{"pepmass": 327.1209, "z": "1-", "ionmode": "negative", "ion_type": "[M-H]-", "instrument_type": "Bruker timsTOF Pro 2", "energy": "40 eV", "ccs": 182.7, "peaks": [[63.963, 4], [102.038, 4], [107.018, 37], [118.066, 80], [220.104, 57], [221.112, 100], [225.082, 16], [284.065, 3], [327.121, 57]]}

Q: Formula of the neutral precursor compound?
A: C15H24N2O2S2
Q: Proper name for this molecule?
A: N-{2-methyl-5-[(thiomorpholin-4-yl)methyl]phenyl}propane-1-sulfonamide
Q: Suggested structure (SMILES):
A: O=S(=O)(CCC)Nc1cc(CN2CCSCC2)ccc1C
